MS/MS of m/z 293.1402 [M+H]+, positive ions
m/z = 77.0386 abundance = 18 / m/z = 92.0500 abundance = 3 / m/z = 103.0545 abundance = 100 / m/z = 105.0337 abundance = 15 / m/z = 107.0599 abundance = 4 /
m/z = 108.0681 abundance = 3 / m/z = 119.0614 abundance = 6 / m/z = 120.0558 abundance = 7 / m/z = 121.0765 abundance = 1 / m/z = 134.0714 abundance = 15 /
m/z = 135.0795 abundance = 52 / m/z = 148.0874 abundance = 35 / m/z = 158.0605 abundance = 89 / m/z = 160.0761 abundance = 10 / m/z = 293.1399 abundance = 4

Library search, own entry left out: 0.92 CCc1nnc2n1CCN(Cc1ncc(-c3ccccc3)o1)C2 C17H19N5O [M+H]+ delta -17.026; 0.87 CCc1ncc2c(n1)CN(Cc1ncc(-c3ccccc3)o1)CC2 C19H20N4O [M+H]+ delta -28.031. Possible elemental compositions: C17H16N4O (+1.8 ppm), C14H17FN4O2 (-2.2 ppm), C9H17F5N4O (+2.3 ppm), C16H20O5 (+6.3 ppm); 25 CHNOPSFCl formulas within 10 ppm. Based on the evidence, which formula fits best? C17H16N4O. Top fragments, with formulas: 160.0761 C10H10NO+, 158.0605 C10H8NO+, 148.0874 C8H10N3+, 134.0714 C7H8N3+, 77.0386 C6H5+. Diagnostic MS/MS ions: 77.0386 = phenyl. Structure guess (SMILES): c1ccc(-c2cnc(CN3CCc4cncnc4C3)o2)cc1. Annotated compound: 5-phenyl-2-({5H,6H,7H,8H-pyrido[3,4-d]pyrimidin-7-yl}methyl)-1,3-oxazole. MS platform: Bruker timsTOF Pro 2. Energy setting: 20/40/60 eV combined. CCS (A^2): 174.1.
